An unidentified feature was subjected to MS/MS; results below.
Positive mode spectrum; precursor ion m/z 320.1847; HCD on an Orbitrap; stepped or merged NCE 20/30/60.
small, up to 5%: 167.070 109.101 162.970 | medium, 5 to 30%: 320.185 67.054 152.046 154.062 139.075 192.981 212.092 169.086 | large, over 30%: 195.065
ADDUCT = [M+H]+
FORMULA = C18H25NO4
SMILES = C1CCC=C(CCNC(=O)c2cc(OC)c(OC)c(OC)c2)C1
NAME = N-[2-(1-cyclohexen-1-yl)ethyl]-3,4,5-trimethoxybenzamide
